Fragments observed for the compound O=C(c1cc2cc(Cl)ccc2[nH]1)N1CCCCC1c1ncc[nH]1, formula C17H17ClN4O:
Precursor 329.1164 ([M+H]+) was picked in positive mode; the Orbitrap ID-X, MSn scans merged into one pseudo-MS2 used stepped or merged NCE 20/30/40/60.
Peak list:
56.049 4
69.045 46
70.065 6
81.045 7
83.060 19
84.044 8
84.081 92
107.060 6
108.068 3
123.000 14
135.092 36
150.011 5
151.039 5
152.118 100
168.021 6
178.006 47
178.098 22
246.043 5
329.116 68
